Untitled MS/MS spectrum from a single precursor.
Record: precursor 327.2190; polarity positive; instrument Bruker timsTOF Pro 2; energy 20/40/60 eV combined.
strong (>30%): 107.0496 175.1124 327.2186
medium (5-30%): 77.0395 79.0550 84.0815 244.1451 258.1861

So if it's [M+H]+, the molecule itself is 327.2190 - 1.0073 = 326.2117 Da.
formula_candidates=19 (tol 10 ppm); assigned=C19H26N4O; error=+3.3 ppm; rdbe=9
Here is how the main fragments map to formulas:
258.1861 C17H24NO+, loss of C2H3N3
175.1124 C12H15O+, loss of C7H12N4
107.0496 C7H7O+, loss of C12H20N4
84.0815 C5H10N+, loss of C14H17N3O; tetrahydropyridinium (piperidine type)
79.0550 C6H7+, loss of C13H20N4O
77.0395 C6H5+, loss of C13H22N4O; phenyl
Substructures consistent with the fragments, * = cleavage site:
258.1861 *C1CCCN(Cc2cccc(OC3CCCC3)c2)C1
175.1124 *Cc1cccc(OC2CCCC2)c1
107.0496 *Cc1cccc(O*)c1
84.0815 *C1CCCN(*)C1
The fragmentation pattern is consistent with c1cc(CN2CCCC(n3cncn3)C2)cc(OC2CCCC2)c1, formula C19H26N4O.
